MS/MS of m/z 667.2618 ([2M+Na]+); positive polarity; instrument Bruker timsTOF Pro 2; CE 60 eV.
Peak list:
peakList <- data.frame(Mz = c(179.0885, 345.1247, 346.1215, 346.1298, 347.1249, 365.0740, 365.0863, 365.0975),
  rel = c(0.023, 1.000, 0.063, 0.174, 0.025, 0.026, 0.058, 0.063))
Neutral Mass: 322.1351
Formula: C16H22N2O3S
Smiles: CS(=O)(=O)N1CCCN(C(=O)C2CC2c2ccccc2)CC1
Name: 1-methanesulfonyl-4-(2-phenylcyclopropanecarbonyl)-1,4-diazepane
